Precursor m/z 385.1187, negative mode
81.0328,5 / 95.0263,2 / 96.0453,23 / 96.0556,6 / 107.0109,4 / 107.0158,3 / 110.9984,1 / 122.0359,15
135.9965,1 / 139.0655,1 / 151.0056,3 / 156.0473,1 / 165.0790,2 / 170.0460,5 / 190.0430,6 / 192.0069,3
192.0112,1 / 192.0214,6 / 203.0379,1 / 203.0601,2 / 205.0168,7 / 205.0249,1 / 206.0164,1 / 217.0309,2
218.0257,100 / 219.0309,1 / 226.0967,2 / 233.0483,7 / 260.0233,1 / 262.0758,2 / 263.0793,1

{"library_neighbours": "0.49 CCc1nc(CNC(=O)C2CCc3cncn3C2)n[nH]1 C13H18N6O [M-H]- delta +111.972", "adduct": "[M-H]-", "formula": "C18H19ClN6O2", "fragments": "233.0483 C12H10ClN2O-, 205.0168 C10H6ClN2O-, 192.0214 C10H7ClNO-, 151.0056 C7H4ClN2-, 122.0359 C5H4N3O-, 96.0556 C4H6N3-, 96.0453 C5H6NO-, 81.0328 C5H5O-", "smiles": "Cn1cc(NC(=O)N2CCCC(c3nc(-c4ccc(Cl)cc4)no3)C2)cn1", "name": "3-[3-(4-chlorophenyl)-1,2,4-oxadiazol-5-yl]-N-(1-methyl-1H-pyrazol-4-yl)piperidine-1-carboxamide", "instrument": "Bruker timsTOF Pro 2", "collision_energy": "40 eV", "ccs": "201.4"}
